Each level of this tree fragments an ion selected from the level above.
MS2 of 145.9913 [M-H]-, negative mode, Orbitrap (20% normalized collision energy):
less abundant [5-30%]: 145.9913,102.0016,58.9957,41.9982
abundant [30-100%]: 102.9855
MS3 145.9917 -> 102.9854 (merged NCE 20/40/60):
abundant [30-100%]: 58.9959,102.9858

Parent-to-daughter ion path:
C4H4NO3S- -(CHNO)-> C3H3O2S-
Identify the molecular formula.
C4H5NO3S
Structure, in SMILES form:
O=C1NC(C(=O)O)CS1
So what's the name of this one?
Procysteine
